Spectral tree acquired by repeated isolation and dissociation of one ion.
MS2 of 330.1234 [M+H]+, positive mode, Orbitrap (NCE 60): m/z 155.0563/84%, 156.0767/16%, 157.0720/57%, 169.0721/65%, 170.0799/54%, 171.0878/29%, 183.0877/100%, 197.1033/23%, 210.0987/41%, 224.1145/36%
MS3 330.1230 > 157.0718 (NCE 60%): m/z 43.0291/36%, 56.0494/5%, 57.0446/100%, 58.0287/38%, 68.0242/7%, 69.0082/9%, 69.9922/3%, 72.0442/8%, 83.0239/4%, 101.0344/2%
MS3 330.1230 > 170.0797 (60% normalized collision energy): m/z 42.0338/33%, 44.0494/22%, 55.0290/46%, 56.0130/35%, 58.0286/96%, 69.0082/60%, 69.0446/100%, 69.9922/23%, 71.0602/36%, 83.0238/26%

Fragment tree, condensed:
C12H20N5O4S+ -(C7H11NO2S)-> C5H9N4O2+
C12H20N5O4S+ -(C6H10NO2S)-> C6H10N4O2+
1. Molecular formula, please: C12H19N5O4S
2. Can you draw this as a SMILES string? COc1nc(OC)nc(N2CCN(S(=O)(=O)C3CC3)CC2)n1
